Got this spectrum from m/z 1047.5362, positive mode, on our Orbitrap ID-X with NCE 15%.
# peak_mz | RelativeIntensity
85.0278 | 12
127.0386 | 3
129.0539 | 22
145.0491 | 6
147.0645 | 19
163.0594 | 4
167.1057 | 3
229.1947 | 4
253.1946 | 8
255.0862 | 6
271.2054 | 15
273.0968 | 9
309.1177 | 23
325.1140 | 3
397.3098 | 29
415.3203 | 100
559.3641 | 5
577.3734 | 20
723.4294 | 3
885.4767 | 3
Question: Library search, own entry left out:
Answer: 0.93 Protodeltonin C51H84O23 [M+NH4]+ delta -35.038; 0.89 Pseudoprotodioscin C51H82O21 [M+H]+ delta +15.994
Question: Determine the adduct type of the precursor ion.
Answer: [M+H]+
Question: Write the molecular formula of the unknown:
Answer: C51H82O22
Question: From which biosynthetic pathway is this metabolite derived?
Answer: Terpenoids > Steroids > Furostane steroids
Question: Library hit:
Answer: Pseudoprotogracillin
Question: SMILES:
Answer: CC1=C(CCC(C)COC2OC(CO)C(O)C(O)C2O)OC2CC3C4CC=C5CC(OC6OC(CO)C(O)C(OC7OC(CO)C(O)C(O)C7O)C6OC6OC(C)C(O)C(O)C6O)CCC5(C)C4CCC3(C)C12
Question: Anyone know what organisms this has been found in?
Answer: Dioscorea futschauensis
